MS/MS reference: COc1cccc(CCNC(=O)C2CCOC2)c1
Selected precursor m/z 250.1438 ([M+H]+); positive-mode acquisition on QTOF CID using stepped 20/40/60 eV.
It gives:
77.0396 (134, C6H5+), 79.0549 (104, C6H7+), 91.0549 (76, C7H7+), 99.0450 (85, C5H7O2+), 103.0550 (141, C8H7+), 105.0706 (268, C8H9+), 120.0578 (61, C8H8O+), 135.0814 (999, C9H11O+), 152.1079 (633, C9H14NO+), 233.1182 (48, C14H17O3+), 250.1444 (211, C14H20NO3+)
Collision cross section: 156.9
